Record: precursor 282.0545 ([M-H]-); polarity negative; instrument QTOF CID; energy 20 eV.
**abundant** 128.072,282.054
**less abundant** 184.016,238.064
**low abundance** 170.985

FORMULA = C13H14ClNO4
SMILES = CN(C(=O)c1ccc(O)c(Cl)c1)C1CC(C(=O)O)C1
